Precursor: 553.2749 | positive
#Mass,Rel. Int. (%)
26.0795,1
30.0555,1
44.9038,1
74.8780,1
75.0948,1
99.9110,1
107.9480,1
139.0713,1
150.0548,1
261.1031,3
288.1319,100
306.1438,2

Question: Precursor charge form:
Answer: [2M+Na]+
Question: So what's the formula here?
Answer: C13H19N3O3
Question: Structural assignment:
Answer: CCOC1CCN(C(=O)c2cnn3c2OCCC3)C1
Question: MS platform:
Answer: Bruker timsTOF Pro 2
Question: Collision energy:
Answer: 40 eV
Question: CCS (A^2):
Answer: 285.2
